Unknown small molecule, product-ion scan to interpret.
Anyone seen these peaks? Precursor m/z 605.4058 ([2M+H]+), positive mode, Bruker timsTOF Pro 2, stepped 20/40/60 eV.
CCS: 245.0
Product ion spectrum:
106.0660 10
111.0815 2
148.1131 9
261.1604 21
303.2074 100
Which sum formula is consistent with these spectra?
C18H26N2O2
Can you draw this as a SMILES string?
CC(C)Nc1cccc(CNC(=O)C2(C)CC3CCC2O3)c1
